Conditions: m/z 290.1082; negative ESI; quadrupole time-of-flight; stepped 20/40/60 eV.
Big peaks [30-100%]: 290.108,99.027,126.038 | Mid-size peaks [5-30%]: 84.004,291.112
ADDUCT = [M-H]-
FORMULA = C13H17N5OS
PRECURSOR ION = C13H16N5OS-
FRAGMENTS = 126.038 C6H8NS-
GROUPS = amide, thiazole
SMILES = CC(C)c1ncsc1C(=O)Nc1nnc2n1CCCC2
NAME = 4-(propan-2-yl)-N-{5H,6H,7H,8H-[1,2,4]triazolo[4,3-a]pyridin-3-yl}-1,3-thiazole-5-carboxamide
